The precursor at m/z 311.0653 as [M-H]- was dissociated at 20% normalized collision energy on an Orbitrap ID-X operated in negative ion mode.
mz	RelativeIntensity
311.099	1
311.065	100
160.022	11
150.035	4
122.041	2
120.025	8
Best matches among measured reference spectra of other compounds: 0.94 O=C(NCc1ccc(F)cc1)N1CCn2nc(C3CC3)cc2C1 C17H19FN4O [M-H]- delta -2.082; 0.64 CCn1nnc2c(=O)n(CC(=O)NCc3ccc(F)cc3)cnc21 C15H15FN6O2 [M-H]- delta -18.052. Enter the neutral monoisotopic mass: 312.0733. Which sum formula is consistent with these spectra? C17H13FN2OS. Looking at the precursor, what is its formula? C17H12FN2OS-. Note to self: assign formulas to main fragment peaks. 160.022 C9H6NS-. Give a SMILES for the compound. O=C(NCc1ccc(F)cc1)c1ccc(-c2ccsc2)nc1. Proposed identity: N-[(4-FLUOROPHENYL)METHYL]-6-(THIOPHEN-3-YL)PYRIDINE-3-CARBOXAMIDE.
